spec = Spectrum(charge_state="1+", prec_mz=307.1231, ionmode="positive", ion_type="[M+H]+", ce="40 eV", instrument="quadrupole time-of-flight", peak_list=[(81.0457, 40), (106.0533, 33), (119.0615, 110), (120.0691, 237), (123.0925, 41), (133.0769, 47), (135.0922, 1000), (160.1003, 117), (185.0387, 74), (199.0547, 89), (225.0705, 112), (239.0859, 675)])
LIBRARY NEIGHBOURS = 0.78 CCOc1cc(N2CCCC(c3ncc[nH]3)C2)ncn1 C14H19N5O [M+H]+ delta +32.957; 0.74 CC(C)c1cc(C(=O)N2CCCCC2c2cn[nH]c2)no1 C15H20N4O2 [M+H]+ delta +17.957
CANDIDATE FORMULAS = C14H18N4O2S (+2.5 ppm), C8H21Cl2FN6O (+6.6 ppm), C7H21ClFN6O2P (+7.2 ppm); 41 CHNOPSFCl formulas within 10 ppm
FORMULA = C14H18N4O2S
SMILES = CS(=O)(=O)c1ccc(N2CCCC(c3ncc[nH]3)C2)nc1
